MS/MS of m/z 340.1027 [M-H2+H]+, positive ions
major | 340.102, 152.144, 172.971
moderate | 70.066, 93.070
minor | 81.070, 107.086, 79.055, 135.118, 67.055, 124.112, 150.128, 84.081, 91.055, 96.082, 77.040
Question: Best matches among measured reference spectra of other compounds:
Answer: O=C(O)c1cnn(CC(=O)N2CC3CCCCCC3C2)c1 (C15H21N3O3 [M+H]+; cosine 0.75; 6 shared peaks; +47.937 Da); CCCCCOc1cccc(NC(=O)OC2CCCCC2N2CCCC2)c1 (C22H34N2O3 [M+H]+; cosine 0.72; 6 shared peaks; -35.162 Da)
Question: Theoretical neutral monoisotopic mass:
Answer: 341.1103
Question: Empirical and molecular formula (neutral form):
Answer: C15H24BrN3O
Question: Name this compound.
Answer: 2-{1-[(4-bromo-1-methyl-1H-pyrazol-5-yl)methyl]pyrrolidin-2-yl}cyclohexan-1-ol
Question: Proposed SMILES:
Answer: C1CC(C2CCCCC2O)N(Cc2c(Br)cnn2C)C1
Question: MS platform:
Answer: Bruker timsTOF Pro 2
Question: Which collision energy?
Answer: stepped 20/40/60 eV
Question: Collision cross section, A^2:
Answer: 165.6
